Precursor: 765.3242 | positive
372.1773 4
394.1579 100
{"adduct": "[2M+Na]+", "neutral_mass": "371.1667", "formula": "C20H25N3O2S", "instrument": "Bruker timsTOF Pro 2", "collision_energy": "20 eV", "ccs": "269.5"}
